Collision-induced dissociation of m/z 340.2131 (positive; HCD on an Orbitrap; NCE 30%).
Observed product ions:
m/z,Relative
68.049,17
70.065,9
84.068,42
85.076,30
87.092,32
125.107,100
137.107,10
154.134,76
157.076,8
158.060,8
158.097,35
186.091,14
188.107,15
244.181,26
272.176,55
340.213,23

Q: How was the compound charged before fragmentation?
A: [M+H]+
Q: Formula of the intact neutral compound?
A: C19H25N5O
Q: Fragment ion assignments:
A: 272.176 C16H22N3O+, 158.097 C11H12N+, 154.134 C8H16N3+, 125.107 C7H13N2+, 84.068 C4H8N2+
Q: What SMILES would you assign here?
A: O=C(C(c1ccccc1)n1cccn1)N1CCC(N2CCNCC2)C1
